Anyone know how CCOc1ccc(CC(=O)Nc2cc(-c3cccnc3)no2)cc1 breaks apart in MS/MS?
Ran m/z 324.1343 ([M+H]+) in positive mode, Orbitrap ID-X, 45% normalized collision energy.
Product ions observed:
163.0502 317
162.0662 530
145.0395 189
144.0555 239
135.0803 650
135.0552 999
117.0446 336
107.0601 301
107.0490 720
105.0445 733
98.0235 457
79.0415 254
